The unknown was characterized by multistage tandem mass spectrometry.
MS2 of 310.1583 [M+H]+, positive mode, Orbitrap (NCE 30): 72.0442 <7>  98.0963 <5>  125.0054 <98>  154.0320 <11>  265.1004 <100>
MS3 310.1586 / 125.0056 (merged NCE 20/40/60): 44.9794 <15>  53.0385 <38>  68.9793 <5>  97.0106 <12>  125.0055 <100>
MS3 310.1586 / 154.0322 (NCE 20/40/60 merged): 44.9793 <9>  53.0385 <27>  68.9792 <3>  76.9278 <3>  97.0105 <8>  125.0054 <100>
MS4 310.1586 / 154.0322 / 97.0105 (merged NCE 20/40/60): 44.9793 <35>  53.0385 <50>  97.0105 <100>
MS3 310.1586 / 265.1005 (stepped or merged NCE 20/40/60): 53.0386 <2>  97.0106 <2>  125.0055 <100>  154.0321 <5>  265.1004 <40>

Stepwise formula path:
C15H24N3O2S+, minus C9H19N3O gives C6H5OS+
C15H24N3O2S+, minus C8H16N2O gives C7H8NOS+, minus C2H3NO gives C5H5S+
C15H24N3O2S+, minus C2H7N gives C13H17N2O2S+
- What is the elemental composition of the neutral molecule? C15H23N3O2S
- Tentative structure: Cc1csc(C(=O)NCC2CCN(C(=O)N(C)C)CC2)c1
